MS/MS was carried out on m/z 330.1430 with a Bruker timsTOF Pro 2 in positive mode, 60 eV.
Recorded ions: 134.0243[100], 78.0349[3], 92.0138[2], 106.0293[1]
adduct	[M+H]+
formula	C15H18F3N3O2
fragments	134.0243 C7H4NO2+
groups	amide; tertiary amine; nitrile; furan; trifluoromethyl
smiles	Cc1oc(C#N)cc1C(=O)N1CCN(CC(F)(F)F)CC(C)C1
